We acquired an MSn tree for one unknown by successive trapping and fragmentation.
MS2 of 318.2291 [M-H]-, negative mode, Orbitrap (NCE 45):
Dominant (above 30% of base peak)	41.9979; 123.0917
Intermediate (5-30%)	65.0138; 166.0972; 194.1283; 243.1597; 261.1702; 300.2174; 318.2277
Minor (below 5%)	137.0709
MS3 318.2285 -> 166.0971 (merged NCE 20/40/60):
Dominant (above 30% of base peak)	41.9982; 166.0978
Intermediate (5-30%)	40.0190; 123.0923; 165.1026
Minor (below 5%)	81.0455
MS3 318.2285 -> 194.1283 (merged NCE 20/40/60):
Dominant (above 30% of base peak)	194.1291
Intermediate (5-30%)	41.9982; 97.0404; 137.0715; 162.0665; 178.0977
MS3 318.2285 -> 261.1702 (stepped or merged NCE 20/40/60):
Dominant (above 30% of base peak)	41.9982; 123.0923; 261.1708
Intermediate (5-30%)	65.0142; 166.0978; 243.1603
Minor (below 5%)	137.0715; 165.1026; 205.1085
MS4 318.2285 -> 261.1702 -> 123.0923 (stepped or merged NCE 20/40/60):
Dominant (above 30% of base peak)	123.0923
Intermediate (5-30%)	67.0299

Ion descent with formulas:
C17H28N5O- -(C3H7N)-> C14H21N4O- -(C7H10N2O)-> C7H11N2-
- Anyone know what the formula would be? C17H29N5O
- So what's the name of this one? 3-tert-butyl-N'-(2,2,6,6-tetramethyl-4-piperidinylidene)-1H-pyrazole-5-carbohydrazide
- Suggested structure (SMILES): CC1(C)CC(=NNC(=O)c2cc(C(C)(C)C)[nH]n2)CC(C)(C)N1
